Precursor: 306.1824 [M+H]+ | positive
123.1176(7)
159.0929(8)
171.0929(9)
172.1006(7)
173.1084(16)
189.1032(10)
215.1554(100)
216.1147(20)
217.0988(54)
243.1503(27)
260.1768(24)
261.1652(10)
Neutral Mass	305.1739
Candidate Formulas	C16H23N3O3 (+3.9 ppm), C14H20FN7 (-4.3 ppm), C16H23F4N (-5.0 ppm); 17 CHNOPSFCl formulas within 10 ppm
Formula	C16H23N3O3
Smiles	CC(C)(CC1CCCN(c2cccc(C(=O)O)n2)C1)C(N)=O
Name	6-[3-(2-carbamoyl-2,2-dimethylethyl)piperidin-1-yl]pyridine-2-carboxylic acid
Instrument	Bruker timsTOF Pro 2
Collision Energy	40 eV
